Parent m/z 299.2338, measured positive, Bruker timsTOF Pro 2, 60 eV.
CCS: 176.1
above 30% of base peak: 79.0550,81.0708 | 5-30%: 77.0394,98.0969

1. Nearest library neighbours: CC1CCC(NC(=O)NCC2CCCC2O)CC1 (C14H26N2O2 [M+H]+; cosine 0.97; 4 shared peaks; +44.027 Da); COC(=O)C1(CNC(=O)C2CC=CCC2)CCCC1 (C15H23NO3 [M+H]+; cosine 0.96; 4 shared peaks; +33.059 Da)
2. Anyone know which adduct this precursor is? [M+H]+
3. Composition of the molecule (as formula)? C16H30N2O3
4. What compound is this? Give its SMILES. CC(C)OC1CCC(NC(=O)NC2(CCO)CCC2)CC1
